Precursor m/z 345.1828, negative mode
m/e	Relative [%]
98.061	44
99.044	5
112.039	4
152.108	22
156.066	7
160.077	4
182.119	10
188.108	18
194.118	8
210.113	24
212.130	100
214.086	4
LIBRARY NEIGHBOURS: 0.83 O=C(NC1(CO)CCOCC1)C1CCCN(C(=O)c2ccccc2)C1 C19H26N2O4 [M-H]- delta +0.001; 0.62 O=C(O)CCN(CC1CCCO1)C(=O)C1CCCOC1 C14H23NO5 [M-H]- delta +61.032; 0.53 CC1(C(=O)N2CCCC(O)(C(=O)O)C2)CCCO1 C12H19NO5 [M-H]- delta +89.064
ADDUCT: [M-H]-
CANDIDATE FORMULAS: C11H28ClFN6O3 (+1.5 ppm), C19H26N2O4 (+2.4 ppm), C16H30ClF3O2 (+4.1 ppm), C19H29ClF2O (+7.4 ppm); 38 CHNOPSFCl formulas within 10 ppm
FORMULA: C19H26N2O4
FRAGMENTS: 212.130 C11H18NO3-, 210.113 C11H16NO3-, 188.108 C12H14NO-, 152.108 C9H14NO-, 98.061 C5H8NO-
SMILES: O=C(NC1(CO)CCOCC1)C1CCC(=O)N(Cc2ccccc2)C1
INSTRUMENT: Bruker timsTOF Pro 2
COLLISION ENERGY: 40 eV
CCS: 186.8
